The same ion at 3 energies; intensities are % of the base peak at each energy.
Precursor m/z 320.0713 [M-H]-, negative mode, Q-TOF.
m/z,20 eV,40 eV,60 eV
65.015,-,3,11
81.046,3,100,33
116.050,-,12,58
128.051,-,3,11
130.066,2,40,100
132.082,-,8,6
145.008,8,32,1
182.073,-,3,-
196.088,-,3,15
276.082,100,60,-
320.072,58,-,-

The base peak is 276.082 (C13H14N3O2S-) when the collision energy is low and 130.066 (C9H8N-) when it is high.
- Major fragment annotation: 276.082 C13H14N3O2S-; 145.008 C4H5N2O2S-; 130.066 C9H8N-; 128.051 C9H6N-; 116.050 C8H6N-; 81.046 C4H5N2-; 65.015 C3HN2-
- Anyone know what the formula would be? C14H15N3O4S
- Give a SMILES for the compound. c1cccc2c1C(CC(=O)O)CN2S(=O)(=O)c1ccn(C)n1
